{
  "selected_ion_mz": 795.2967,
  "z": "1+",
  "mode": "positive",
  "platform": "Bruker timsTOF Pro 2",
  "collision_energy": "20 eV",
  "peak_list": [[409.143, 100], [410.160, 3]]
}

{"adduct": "[2M+Na]+", "neutral_mass": "386.1525", "formula": "C18H22N6O2S"}
